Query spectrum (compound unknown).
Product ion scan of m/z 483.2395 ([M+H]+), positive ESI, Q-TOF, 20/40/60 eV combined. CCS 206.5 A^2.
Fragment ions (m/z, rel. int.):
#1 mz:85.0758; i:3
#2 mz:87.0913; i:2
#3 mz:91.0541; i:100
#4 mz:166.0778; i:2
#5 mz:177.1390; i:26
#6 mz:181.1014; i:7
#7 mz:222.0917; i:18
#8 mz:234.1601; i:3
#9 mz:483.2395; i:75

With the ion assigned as [M+H]+, the free molecule has mass 483.2395 - 1.0073 = 482.2322.
Got 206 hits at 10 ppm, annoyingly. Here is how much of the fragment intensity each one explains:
C22H30N10OS -0.5 ppm, 100%
C29H30N4O3 +0.9 ppm, 100%
C26H31FN4O4 -1.5 ppm, 100%
C19H28F2N10O3 +1.7 ppm, 100%
Result: C29H30N4O3 (+0.9 ppm, RDBE 17). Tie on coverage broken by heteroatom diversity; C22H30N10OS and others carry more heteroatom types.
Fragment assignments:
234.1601 C13H20N3O+, loss of C16H11NO2
222.0917 C15H12NO+, loss of C14H19N3O2
177.1390 C11H17N2+, loss of C18H14N2O3
91.0541 C7H7+, loss of C22H24N4O3; benzyl/tropylium
Confirmed: O=C(NCC(=O)N1CCN(Cc2ccccc2)CC1)C1c2ccccc2C(=O)N1Cc1ccccc1 (C29H30N4O3).
